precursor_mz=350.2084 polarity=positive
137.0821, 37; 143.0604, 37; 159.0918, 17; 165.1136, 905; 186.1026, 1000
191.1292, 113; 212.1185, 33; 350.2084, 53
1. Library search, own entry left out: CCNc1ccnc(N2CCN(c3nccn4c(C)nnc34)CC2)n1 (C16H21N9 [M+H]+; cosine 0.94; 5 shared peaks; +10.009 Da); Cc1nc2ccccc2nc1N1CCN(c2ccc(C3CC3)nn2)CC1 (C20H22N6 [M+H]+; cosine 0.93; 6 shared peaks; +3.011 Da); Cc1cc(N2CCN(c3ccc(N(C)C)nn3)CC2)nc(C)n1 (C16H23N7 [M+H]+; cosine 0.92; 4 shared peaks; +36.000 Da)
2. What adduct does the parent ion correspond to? [M+H]+
3. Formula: C19H23N7
4. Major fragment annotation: 191.1292 C10H15N4+; 186.1026 C11H12N3+; 165.1136 C8H13N4+; 143.0604 C9H7N2+; 137.0821 C6H9N4+
5. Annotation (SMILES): CCNc1ccnc(N2CCN(c3nc4ccccc4nc3C)CC2)n1
6. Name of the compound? N-ethyl-2-[4-(3-methylquinoxalin-2-yl)piperazin-1-yl]pyrimidin-4-amine
7. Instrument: Orbitrap ID-X
8. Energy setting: NCE 45
